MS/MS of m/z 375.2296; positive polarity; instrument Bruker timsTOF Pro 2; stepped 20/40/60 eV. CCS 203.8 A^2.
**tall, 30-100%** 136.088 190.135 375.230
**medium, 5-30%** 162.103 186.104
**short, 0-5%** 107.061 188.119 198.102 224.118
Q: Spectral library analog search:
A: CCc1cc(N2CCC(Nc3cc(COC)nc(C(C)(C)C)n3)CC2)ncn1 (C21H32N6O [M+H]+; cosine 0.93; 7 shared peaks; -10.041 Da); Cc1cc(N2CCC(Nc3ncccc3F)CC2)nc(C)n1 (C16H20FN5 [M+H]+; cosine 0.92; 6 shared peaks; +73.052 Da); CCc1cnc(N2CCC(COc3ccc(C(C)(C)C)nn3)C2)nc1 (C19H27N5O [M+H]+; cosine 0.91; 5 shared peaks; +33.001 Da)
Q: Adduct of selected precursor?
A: [M+H]+
Q: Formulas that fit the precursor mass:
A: C19H35O5P (+0.3 ppm), C22H26N6 (+1.1 ppm), C17H32FN4O2P (-6.3 ppm), C15H31N6O3P (+7.5 ppm); 45 CHNOPSFCl formulas within 10 ppm
Q: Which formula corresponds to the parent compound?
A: C22H26N6
Q: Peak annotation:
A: 198.102 C12H12N3+; 190.135 C11H16N3+; 186.104 C11H12N3+; 162.103 C9H12N3+; 136.088 C7H10N3+; 107.061 C6H7N2+
Q: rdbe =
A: 13
Q: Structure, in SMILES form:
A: CCc1cc(N2CCC(Nc3ccnc(Cc4ccccc4)n3)CC2)ncn1
